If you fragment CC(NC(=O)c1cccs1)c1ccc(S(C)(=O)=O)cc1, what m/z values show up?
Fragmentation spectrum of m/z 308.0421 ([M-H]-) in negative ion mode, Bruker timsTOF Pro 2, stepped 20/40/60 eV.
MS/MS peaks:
63.9631 2 O2S-
78.9862 7 CH3O2S-
82.9968 63 C4H3S-
139.9937 12 C6H4O2S-
155.0178 83 C7H7O2S-
209.0155 2 C9H7NO3S-
224.0388 100 C10H10NO3S-
308.0425 30 C14H14NO3S2-
